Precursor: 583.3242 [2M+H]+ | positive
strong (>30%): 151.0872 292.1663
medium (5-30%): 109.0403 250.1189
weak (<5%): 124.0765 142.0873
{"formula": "C15H21N3O3", "precursor_ion": "C30H43N6O6+", "groups": "carboxylic acid; amide; pyrrolidine; pyrazole", "smiles": "Cc1nn(C(C)C)cc1C(=O)N1C2CCC1C(C(=O)O)C2", "instrument": "Bruker timsTOF Pro 2", "collision_energy": "stepped 20/40/60 eV", "ccs": "227.4"}
